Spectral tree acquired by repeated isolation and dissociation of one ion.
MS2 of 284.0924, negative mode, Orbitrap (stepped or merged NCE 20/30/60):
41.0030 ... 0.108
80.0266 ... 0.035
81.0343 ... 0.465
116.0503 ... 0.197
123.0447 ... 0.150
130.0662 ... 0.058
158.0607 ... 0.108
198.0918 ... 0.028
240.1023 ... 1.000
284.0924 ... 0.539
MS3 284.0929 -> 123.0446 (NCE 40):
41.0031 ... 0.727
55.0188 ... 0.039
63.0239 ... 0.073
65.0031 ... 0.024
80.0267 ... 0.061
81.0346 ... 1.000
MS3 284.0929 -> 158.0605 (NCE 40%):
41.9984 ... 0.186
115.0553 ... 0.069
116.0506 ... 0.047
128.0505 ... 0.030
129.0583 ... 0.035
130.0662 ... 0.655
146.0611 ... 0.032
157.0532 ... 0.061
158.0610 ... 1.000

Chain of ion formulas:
C16H14NO4- -(C9H7NO2)-> C7H7O2-
C16H14NO4- -(C6H6O3)-> C10H8NO-
{"adduct": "[M-H]-", "formula": "C16H15NO4", "smiles": "Cc1ccc(C(=O)N2CC(CC(=O)O)c3ccccc32)o1", "name": "2-[1-(5-methylfuran-2-carbonyl)-2,3-dihydro-1H-indol-3-yl]acetic acid"}
